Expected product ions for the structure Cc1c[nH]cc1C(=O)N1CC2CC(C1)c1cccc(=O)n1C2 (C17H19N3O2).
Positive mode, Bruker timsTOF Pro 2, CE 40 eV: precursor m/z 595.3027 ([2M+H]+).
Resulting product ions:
m/z  Intensität  Zuordnung
108.0447  0.096  C6H6NO+
191.1182  0.251  C11H15N2O+
217.0970  0.036  C12H13N2O2+
298.1552  1.000  C17H20N3O2+
CCS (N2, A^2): 226.3
